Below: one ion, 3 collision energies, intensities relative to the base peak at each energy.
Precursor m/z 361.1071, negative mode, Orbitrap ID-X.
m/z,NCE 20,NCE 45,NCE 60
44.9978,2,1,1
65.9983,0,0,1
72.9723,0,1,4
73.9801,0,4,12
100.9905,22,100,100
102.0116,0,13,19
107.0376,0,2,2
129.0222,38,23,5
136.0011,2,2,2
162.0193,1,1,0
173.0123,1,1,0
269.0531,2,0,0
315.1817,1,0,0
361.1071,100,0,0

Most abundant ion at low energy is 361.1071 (C17H18ClN4O3-); at high energy it is 100.9905 (C3H2ClN2-).
Ion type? [M-H]-
Major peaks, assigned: 129.0222 C5H6ClN2-, 100.9905 C3H2ClN2-
Composition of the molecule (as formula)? C17H19ClN4O3
Common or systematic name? 4-chloro-1-ethyl-N-[4-(morpholin-4-ylcarbonyl)phenyl]-1H-pyrazole-5-carboxamide
SMILES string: CCn1ncc(Cl)c1C(=O)Nc1ccc(C(=O)N2CCOCC2)cc1
